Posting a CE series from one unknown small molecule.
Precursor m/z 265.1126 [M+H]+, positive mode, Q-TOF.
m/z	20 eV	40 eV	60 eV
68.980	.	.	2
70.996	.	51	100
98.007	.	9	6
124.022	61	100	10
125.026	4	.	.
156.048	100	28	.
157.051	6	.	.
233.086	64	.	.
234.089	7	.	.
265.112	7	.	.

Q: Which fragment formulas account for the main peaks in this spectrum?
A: 233.086 C11H13N4S+, 156.048 C7H10NOS+, 124.022 C6H6NS+
Q: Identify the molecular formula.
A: C12H16N4OS
Q: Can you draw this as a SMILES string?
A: C(C)(OC)c1nc(Cn2cc(C3CC3)nn2)cs1
